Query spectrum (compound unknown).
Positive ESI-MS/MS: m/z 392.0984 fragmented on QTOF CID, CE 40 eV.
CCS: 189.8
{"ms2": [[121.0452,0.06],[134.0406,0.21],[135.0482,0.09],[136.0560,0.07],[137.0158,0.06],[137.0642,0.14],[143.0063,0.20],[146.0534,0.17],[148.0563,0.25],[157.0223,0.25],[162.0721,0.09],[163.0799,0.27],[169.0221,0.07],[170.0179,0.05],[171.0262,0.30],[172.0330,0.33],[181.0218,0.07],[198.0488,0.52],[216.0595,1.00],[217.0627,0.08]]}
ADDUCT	[M+H]+
NEUTRAL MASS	391.0899
PRECURSOR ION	C19H17ClF2N3O2+
FORMULA	C19H16ClF2N3O2
RDBE	12
GROUPS	nitrile, urea, benzene ring, morpholine, aryl fluoride, aryl chloride
SMILES	N#Cc1ccc(F)c(CNC(=O)N2CCOC(c3ccc(F)c(Cl)c3)C2)c1
